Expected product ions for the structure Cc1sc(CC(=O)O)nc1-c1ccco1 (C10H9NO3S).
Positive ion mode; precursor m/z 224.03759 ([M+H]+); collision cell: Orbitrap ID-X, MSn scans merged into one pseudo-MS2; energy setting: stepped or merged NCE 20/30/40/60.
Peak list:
major (30-100%) | 178.03207 [C9H8NOS+] 138.01335
moderate (5-30%) | 66.04632 150.03719 [C8H8NS+] 110.01845 224.03744 [C10H10NO3S+] 77.03849 109.01064 84.00275 51.02290 [C4H3+]
minor (0-5%) | 65.03850 44.97935
